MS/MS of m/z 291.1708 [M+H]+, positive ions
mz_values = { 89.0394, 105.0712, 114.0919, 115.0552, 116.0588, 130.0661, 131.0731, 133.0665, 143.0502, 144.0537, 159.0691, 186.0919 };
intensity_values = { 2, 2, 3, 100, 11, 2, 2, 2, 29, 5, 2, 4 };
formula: C16H22N2O3
smiles: C1(O)(C(=O)NCCN2CCOCC2)Cc2ccccc2C1
instrument: Bruker timsTOF Pro 2
collision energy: 60 eV
ccs: 172.0
